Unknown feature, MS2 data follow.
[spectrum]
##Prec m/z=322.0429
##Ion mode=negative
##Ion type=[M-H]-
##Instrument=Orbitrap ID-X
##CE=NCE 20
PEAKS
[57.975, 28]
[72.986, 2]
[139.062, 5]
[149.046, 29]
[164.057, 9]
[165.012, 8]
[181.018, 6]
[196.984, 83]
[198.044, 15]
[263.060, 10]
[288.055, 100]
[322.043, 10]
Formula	C12H13N5O2S2
Smiles	Cn1nccc1C(=O)NC(=S)NNC(=O)Cc1cccs1
